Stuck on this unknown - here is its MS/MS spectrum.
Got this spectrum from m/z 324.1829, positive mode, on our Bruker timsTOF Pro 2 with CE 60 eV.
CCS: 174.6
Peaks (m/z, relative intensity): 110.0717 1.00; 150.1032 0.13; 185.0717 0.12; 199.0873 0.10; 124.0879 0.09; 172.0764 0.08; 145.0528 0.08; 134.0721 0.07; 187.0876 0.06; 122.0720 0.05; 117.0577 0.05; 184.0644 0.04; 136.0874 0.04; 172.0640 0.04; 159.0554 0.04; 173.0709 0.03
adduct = [M+H]+
formula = C18H21N5O
smiles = COc1cccc2c(N3CCC(c4nncn4C)CC3)ccnc12
